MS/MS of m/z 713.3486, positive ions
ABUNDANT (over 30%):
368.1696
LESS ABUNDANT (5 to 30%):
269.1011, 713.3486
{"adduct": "[2M+Na]+", "formula": "C17H23N5O3", "precursor_ion": "C34H46N10NaO6+", "fragments": "368.1696 C17H23N5NaO3+, 269.1011 C12H14N4NaO2+", "smiles": "O=C(N1CCCC1)C1(O)CCCN(Cc2cc(=O)n3nccc3[nH]2)C1", "instrument": "Bruker timsTOF Pro 2", "collision_energy": "stepped 20/40/60 eV", "ccs": "287.2"}
